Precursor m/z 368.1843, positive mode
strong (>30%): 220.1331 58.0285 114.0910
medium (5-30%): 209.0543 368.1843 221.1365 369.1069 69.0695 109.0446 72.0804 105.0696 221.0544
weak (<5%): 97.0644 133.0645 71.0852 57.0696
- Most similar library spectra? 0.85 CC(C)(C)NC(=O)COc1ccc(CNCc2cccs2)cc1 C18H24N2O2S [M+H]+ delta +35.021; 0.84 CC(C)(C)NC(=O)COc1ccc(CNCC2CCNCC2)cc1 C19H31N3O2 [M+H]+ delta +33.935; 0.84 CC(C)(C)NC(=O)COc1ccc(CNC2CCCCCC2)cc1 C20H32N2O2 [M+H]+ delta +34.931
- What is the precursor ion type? [M]+
- Candidate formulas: C20H24N4O3 (0.0 ppm), C12H26ClFN8O2 (-0.8 ppm), C15H25ClN8O (+2.3 ppm), C14H25N8O2P (+2.8 ppm), C18H29N2O4P (-4.5 ppm); 31 CHNOPSFCl formulas within 5 ppm
- What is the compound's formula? C20H24N4O3
- What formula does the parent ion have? C20H24N4O3+
- Major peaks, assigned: 220.1331 C13H18NO2+; 133.0645 C9H9O+; 114.0910 C6H12NO+; 105.0696 C8H9+; 97.0644 C6H9O+; 72.0804 C4H10N+; 58.0285 C2H4NO+; 57.0696 C4H9+
- What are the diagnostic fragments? 57.0696 = butyl cation
- SMILES: CC(C)(C)NC(=O)COc1ccc(CNc2ccc3[nH]c(=O)[nH]c3c2)cc1
- Which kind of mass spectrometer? Orbitrap ID-X
- Collision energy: NCE 20/30/60 merged
